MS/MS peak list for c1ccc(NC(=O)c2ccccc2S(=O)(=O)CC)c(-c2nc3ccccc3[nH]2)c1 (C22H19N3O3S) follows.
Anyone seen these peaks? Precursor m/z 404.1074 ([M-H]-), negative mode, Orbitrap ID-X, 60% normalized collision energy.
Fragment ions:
strong (>30%): 234.066 [C14H8N3O-] 208.087 [C13H10N3-]
medium (5-30%): 195.011 [C9H7O3S-] 141.001 93.001 [C2H5O2S-] 63.962 [O2S-]
